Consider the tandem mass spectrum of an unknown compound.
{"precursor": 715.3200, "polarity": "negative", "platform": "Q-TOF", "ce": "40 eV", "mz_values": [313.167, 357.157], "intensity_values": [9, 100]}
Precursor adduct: [2M-H]-. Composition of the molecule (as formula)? C18H22N4O4. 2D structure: CC(C)n1ncc2c(C(=O)N3CCOC(C(=O)O)C3)cc(C3CC3)nc21.
